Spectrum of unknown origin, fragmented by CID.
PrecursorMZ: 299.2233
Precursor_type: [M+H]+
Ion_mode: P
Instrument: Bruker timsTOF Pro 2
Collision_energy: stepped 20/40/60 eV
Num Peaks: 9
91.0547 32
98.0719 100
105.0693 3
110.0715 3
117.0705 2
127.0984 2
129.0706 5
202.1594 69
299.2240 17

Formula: C18H26N4
Smiles: Cc1nnc(CNC2CCCCC2Cc2ccccc2)n1C
